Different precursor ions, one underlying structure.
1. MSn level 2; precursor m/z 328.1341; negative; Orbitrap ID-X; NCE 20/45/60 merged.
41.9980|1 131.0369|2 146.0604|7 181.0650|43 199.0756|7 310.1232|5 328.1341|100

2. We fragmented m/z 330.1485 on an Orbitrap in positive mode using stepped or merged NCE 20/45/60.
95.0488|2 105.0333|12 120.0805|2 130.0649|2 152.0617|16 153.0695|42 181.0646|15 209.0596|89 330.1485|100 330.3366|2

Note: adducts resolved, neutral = 329.1414 from 328.1341 as [M-H]-, 329.1412 from 330.1485 as [M+H]+.
Formula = C22H19NO2
Fragments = from the [M-H]- precursor, 310.1232 C22H16NO-; 181.0650 C13H9O-; 146.0604 C9H8NO-
Smiles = CCc1ccccc1NC(=O)c1ccc(C(=O)c2ccccc2)cc1
Name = 4-benzoyl-N-(2-ethylphenyl)benzamide
